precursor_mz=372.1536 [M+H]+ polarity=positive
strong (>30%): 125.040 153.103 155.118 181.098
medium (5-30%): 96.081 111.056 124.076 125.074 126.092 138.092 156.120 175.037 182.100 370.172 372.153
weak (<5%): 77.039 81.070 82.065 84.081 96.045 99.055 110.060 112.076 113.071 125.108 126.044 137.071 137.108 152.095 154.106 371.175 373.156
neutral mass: 371.1457
candidate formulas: C12H18FN9O4 (-0.7 ppm), C17H20F3N3O3 (+1.7 ppm), C20H17N7O (-8.4 ppm), C15H22FN5O3S (+9.7 ppm); 82 CHNOPSFCl formulas within 10 ppm
formula: C17H20F3N3O3
precursor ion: C17H21F3N3O3+
fragments: 181.098 C9H13N2O2+; 175.037 C8H6F3O+; 155.118 C8H15N2O+; 153.103 C8H13N2O+; 126.092 C7H12NO+; 125.040 C7H6FO+; 124.076 C7H10NO+; 96.081 C6H10N+
smiles: CN1CC2C(CCCN2C(=O)NCc2ccc(OC(F)F)c(F)c2)C1=O
instrument: Bruker timsTOF Pro 2
collision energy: stepped 20/40/60 eV
ccs: 176.5
